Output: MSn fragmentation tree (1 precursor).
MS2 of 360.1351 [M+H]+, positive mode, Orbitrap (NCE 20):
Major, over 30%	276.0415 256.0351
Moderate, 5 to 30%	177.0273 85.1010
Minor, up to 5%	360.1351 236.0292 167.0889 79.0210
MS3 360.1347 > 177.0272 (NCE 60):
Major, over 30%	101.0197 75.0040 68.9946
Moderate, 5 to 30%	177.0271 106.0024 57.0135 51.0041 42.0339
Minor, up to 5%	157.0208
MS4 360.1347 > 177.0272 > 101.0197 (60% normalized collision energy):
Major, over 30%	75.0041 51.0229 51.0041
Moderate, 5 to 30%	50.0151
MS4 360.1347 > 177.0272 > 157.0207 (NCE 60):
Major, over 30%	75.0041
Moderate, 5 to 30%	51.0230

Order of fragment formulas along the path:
C16H21F3N3OS+ -(C10H17NS)-> C6H4F3N2O+ -(FH)-> C6H3F2N2O+
Best-fit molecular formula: C16H20F3N3OS. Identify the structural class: Azoles / Pyrazoles. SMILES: CC(C)CC(C)c1sccc1NC(=O)c1cn(C)nc1C(F)(F)F. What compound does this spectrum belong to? Penthiopyrad.
